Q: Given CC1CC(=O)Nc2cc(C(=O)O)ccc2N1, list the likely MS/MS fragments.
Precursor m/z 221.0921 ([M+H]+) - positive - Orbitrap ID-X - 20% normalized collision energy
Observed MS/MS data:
MAJOR (30-100%): [179.0817]
MODERATE (5-30%): [135.0554 161.0711 203.0817 221.0924]
MINOR (0-5%): [69.0334]
